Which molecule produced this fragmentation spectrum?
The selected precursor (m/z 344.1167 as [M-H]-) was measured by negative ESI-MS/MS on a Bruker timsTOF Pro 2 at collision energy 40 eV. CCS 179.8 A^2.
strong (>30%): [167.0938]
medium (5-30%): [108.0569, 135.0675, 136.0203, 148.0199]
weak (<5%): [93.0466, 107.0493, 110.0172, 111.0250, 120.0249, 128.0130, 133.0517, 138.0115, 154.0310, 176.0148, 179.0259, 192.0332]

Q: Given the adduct [M-H]-, what is the neutral mass? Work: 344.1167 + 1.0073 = 345.1240 Da.
Taking C16H16FN5O3 from the 64 candidates at 10 ppm (+0.7 ppm error, RDBE 11).
Key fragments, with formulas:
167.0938 C7H11N4O-, loss of C9H4FNO2
148.0199 C8H3FNO-, loss of C8H12N4O2
136.0203 C7H3FNO-, loss of C9H12N4O2
135.0675 C6H7N4-, loss of C10H8FNO3
108.0569 C5H6N3-, loss of C11H9FN2O3
Each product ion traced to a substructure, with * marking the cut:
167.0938 *N1CC(OC)C(c2c[nH]nn2)C1
148.0199 *Cc1noc2ccc(F)cc12
136.0203 *c1noc2ccc(F)cc12
135.0675 *C1CN(*)CC1c1c[nH]nn1
We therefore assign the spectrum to COC1CN(C(=O)Cc2noc3ccc(F)cc23)CC1c1c[nH]nn1, a compound of formula C16H16FN5O3.
